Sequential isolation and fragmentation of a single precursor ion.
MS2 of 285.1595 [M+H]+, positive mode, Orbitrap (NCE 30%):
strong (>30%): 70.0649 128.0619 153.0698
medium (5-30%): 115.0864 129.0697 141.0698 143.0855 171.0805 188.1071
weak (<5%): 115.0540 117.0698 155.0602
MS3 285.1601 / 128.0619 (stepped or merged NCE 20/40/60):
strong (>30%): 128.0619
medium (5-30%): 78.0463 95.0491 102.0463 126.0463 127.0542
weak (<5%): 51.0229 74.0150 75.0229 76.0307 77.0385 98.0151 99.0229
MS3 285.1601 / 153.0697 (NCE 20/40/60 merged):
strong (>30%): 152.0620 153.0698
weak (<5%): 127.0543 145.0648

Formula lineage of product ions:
C17H21N2O2+, minus C7H13N2O2 gives C10H8+
C17H21N2O2+, minus C5H12N2O2 gives C12H9+
Q: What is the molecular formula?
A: C17H20N2O2
Q: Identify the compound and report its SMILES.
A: C#CCOC1Cc2ccccc2C1NC(=O)C1CCCN1
